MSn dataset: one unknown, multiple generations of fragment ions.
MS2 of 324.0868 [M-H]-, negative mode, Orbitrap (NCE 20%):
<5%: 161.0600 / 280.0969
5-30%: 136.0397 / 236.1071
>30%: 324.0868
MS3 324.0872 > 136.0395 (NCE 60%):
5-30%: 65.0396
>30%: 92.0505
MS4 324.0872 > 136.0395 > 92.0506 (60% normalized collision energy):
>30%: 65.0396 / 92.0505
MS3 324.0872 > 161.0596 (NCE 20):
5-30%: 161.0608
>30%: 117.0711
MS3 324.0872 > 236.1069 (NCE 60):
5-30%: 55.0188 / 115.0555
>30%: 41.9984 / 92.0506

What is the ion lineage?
C18H14NO5- -(C11H8O3)-> C7H6NO2- -(CO2)-> C6H6N-
C18H14NO5- -(C8H5NO3)-> C10H9O2-
C18H14NO5- -(C2O4)-> C16H14NO-
{"formula": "C18H15NO5", "smiles": "CC1(C(=O)Nc2ccccc2C(=O)O)Cc2ccccc2C(=O)O1"}
